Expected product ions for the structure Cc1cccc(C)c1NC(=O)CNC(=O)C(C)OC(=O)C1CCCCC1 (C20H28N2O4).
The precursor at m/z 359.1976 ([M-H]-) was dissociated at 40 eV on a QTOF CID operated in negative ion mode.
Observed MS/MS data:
# STRONG, >30%
120.082 [C8H10N-] 127.076 [C7H11O2-] 177.104 [C10H13N2O-]
# MEDIUM, 5-30%
110.025 [C5H4NO2-] 128.035 [C5H6NO3-] 159.092 [C10H11N2-] 166.088 [C9H12NO2-] 175.088 [C10H11N2O-] 184.098 [C9H14NO3-] 192.104 [C11H14NO2-] 249.124 [C13H17N2O3-]
# WEAK, <5%
74.026 84.047 [C4H6NO-] 230.156 231.113 [C13H15N2O2-] 287.176 [C17H23N2O2-]
CCS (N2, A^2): 186.8
